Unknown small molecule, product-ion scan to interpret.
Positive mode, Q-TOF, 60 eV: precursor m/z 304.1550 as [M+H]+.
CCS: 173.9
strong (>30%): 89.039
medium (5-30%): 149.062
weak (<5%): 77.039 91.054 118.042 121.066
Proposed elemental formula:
C17H21NO4
What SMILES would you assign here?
COCc1ccc(C(=O)N2CC3CCCC3(C(=O)O)C2)cc1
Common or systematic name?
(3aS,6aR)-2-[4-(methoxymethyl)benzoyl]-octahydrocyclopenta[c]pyrrole-3a-carboxylic acid
